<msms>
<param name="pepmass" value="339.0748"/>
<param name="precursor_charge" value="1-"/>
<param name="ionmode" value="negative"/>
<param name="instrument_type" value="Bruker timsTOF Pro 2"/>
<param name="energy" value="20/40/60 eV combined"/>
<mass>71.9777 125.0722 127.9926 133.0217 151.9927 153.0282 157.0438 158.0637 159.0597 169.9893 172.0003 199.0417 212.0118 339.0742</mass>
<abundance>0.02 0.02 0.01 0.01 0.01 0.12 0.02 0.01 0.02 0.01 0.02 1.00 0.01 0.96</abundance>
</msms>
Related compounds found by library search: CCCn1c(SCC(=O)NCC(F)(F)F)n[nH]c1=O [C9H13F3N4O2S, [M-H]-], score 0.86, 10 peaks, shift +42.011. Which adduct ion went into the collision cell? [M-H]-. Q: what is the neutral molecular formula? C11H15F3N4O3S. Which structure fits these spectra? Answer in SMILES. O=C(CSc1n[nH]c(=O)n1CC1CCCO1)NCC(F)(F)F.
